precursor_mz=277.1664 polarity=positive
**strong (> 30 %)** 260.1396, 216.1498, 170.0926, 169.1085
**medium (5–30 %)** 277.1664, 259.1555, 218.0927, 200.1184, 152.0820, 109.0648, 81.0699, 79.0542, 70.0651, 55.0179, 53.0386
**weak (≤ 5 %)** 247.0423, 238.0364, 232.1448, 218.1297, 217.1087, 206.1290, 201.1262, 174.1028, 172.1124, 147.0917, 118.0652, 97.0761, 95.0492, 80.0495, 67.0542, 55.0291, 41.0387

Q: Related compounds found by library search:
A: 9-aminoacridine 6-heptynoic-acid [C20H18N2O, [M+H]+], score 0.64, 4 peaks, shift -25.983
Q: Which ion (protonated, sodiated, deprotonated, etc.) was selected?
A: [M+H]+
Q: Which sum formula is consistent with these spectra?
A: C14H20N4O2
Q: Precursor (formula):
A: C14H21N4O2+
Q: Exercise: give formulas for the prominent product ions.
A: 260.1396 C14H18N3O2+; 216.1498 C13H18N3+; 200.1184 C12H14N3+; 169.1085 C7H13N4O+; 152.0820 C7H10N3O+; 109.0648 C7H9O+; 81.0699 C6H9+; 79.0542 C6H7+
Q: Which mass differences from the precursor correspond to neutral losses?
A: H3N (ammonia) to 260.1396
Q: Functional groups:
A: amide, pyrazole, alkyne
Q: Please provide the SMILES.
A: CC#CCCCC(=O)Nc1c(C(N)=O)n[nH]c1C(C)C
Q: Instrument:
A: Orbitrap ID-X
Q: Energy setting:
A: NCE 15/20/60 merged
